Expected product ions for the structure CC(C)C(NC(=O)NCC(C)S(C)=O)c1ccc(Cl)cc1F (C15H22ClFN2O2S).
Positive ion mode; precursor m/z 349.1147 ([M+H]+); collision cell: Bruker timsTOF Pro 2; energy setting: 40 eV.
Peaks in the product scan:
m/z	intensidade	atribuição
84.0448	8	C4H6NO+
101.0715	8	C4H9N2O+
122.0643	12	C4H12NOS+
143.0069	100
148.0433	10	C5H10NO2S+
157.0222	7
185.0534	5	C10H11ClF+
CCS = 179.2
